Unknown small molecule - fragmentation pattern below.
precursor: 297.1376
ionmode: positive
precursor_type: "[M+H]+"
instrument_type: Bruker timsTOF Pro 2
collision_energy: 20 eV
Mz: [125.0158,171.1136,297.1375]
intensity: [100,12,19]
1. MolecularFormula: C15H21ClN2O2
2. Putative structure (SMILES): CC1CN(C(=O)COCc2ccccc2Cl)CC(C)N1
